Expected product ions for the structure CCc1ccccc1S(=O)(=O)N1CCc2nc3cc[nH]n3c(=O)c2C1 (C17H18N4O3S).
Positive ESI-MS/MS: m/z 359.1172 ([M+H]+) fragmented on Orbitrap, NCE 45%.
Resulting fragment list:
105.0696 258 C8H9+
120.0554 33 C6H6N3+
134.0711 28 C7H8N3+
146.0711 26 C8H8N3+
161.0582 174 C8H7N3O+
162.0660 999 C8H8N3O+
163.0738 87 C8H9N3O+
174.0662 77 C9H8N3O+
189.0770 133 C9H9N4O+
190.0848 76 C9H10N4O+
359.1168 70 C17H19N4O3S+
